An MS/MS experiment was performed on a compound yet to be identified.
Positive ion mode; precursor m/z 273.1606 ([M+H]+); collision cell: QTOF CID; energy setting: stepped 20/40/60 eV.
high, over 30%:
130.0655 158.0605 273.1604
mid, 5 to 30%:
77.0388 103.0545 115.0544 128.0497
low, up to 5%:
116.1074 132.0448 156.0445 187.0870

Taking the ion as [M+H]+, the neutral mass is 273.1606 - 1.0073 = 272.1533 Da.
Considering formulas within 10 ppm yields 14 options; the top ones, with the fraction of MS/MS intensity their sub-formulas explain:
C9H20N8S +0.6 ppm, 10%
C8H22ClFN6O +2.1 ppm, 50%
C7H22FN6O2P +2.7 ppm, 95%
C16H20N2O2 +3.1 ppm, 100%
C9H17FN8O +8.8 ppm, 61%
Highest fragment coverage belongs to C16H20N2O2, which deviates by +3.1 ppm and has RDBE 8.
How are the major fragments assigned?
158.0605 C10H8NO+, loss of C6H13NO
130.0655 C9H8N+, loss of C7H13NO2
128.0497 C9H6N+, loss of C7H15NO2
77.0388 C6H5+, loss of C10H16N2O2; phenyl
Matched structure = 3-({[2-(oxolan-2-yl)ethyl]amino}methyl)quinolin-2-ol, C16H20N2O2, Oc1nc2ccccc2cc1CNCCC1CCCO1
